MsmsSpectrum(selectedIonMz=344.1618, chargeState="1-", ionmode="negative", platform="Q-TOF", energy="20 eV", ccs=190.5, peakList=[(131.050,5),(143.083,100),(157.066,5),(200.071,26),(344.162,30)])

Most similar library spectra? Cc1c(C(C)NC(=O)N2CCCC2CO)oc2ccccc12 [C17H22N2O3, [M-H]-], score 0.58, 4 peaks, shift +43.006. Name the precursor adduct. [M-H]-. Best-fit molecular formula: C18H23N3O4. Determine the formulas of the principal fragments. 200.071 C12H10NO2-, 157.066 C11H9O-, 143.083 C6H11N2O2-, 131.050 C9H7O-. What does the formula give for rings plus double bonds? 9. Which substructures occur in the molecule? lactam; methoxy; urea; benzene ring; furan. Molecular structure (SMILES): COCCN1CN(C(=O)NC(C)c2oc3ccccc3c2C)CC1=O.
